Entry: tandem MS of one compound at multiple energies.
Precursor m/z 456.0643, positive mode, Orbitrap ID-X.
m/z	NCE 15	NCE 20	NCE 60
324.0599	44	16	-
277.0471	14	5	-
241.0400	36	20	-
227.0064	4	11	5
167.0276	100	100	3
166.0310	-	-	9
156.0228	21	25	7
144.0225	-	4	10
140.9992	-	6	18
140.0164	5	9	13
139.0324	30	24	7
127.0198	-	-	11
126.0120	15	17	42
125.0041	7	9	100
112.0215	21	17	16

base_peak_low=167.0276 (C7H7N2OS+); base_peak_high=125.0041 (C4H3N3S+)
Adduct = [M+H]+
Fragments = 227.0064 C7H7N4OS2+; 167.0276 C7H7N2OS+; 156.0228 C5H6N3OS+; 144.0225 C4H6N3OS+; 140.9992 C4H3N3OS+; 140.0164 C6H6NOS+; 127.0198 C4H5N3S+; 126.0120 C4H4N3S+
Formula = C16H17N5O7S2
Np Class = Amino acids and Peptides > β-lactams
Smiles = O=C(NC1C(=O)N2C(C(=O)O)=C(COC(C)=O)CSC12)C(=NOC)c1csc(N)n1
Name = cefotaxime
Reported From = Melodinus khasianus, Melodinus cochinchinensis
